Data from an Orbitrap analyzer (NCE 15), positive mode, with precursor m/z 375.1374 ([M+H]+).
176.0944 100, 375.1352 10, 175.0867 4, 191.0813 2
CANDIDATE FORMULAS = C19H22N2O4S (+0.3 ppm), C18H20FN4O2P (-1.8 ppm), C12H16F6N6O (+3.1 ppm); 61 CHNOPSFCl formulas within 5 ppm
FORMULA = C19H22N2O4S
FRAGMENTS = 176.0944 C10H12N2O+; 175.0867 C10H11N2O+
RDBE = 10
SMILES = c1c(C)c(C)cc(S(=O)(=O)Nc2ccc(N3CCCC3=O)cc2)c1OC
